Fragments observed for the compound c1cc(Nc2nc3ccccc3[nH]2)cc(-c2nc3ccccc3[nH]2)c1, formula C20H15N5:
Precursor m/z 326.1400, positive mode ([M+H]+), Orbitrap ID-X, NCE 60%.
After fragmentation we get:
(92.049,0.156);(93.057,0.222);(107.060,0.127);(193.076,0.198);(194.084,0.143);(208.087,0.375);(234.090,0.281);(326.140,1.000)
